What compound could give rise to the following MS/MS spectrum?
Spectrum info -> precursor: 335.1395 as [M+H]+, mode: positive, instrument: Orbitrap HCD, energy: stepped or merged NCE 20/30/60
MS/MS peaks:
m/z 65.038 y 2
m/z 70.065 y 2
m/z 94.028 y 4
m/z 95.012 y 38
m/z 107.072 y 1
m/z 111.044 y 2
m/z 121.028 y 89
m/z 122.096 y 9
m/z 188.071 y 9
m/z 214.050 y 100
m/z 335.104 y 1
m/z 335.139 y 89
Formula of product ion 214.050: C12H8NO3+. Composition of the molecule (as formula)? C20H18N2O3. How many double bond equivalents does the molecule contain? 13. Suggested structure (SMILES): Cc1cc(C)cc(NC(=O)c2ccc(NC(=O)c3ccco3)cc2)c1.
